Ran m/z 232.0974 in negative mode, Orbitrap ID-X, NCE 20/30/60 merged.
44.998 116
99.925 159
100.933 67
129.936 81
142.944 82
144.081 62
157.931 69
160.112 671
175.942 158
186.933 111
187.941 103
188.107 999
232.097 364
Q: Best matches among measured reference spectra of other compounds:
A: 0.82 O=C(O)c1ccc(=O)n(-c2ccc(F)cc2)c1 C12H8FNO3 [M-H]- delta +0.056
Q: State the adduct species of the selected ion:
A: [M-H]-
Q: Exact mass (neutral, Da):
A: 233.1052
Q: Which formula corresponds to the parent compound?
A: C13H15NO3
Q: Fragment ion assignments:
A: 188.107 C12H14NO-, 160.112 C11H14N-, 144.081 C10H10N-, 44.998 CHO2-
Q: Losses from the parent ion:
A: CO2 (carbon dioxide) to 188.107
Q: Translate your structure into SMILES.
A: Cc1ccc(N2CCC(C(=O)O)C2=O)cc1C
